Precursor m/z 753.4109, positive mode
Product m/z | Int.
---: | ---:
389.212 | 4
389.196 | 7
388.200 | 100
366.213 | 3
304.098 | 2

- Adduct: [2M+Na]+
- Monoisotopic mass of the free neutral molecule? 365.2103
- Formula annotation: C22H27N3O2
- Parent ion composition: C44H54N6NaO4+
- Fragment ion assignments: 388.200 C22H27N3NaO2+
- Which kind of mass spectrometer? Bruker timsTOF Pro 2
- Which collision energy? 60 eV
- CCS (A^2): 266.4
